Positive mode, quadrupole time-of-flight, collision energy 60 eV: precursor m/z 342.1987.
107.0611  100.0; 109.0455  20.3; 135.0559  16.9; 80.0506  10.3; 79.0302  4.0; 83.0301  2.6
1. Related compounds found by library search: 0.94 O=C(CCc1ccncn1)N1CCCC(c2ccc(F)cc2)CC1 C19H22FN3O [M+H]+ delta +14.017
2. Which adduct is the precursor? [M+H]+
3. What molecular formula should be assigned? C20H24FN3O
4. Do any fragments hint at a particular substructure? 109.0455 = fluorobenzyl
5. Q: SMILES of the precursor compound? O=C(CCc1ccncn1)N(Cc1ccccc1F)C1CCCCC1
6. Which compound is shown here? N-cyclohexyl-N-[(2-fluorophenyl)methyl]-3-(pyrimidin-4-yl)propanamide
